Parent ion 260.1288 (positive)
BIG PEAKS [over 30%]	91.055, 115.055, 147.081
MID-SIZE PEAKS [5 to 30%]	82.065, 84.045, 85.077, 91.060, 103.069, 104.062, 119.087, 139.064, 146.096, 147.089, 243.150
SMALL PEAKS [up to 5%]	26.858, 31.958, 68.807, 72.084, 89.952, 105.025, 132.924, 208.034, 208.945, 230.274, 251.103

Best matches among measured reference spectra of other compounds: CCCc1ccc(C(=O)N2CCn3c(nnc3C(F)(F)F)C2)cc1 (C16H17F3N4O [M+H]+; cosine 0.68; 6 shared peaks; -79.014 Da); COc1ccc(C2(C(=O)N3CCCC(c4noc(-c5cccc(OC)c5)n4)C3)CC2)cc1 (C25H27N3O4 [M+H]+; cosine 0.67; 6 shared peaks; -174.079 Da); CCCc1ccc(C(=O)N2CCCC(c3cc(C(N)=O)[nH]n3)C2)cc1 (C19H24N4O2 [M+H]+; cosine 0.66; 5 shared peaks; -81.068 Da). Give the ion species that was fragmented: [M+H-H2O]+. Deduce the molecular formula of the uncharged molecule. C15H19NO4. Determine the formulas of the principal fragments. 147.081 C10H11O+; 115.055 C9H7+; 91.055 C7H7+. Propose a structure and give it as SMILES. C(=O)(O)C1CC(NC(=O)COc2cc(C)ccc2C)C1. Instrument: Bruker timsTOF Pro 2. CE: 20/40/60 eV combined. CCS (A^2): 171.0.
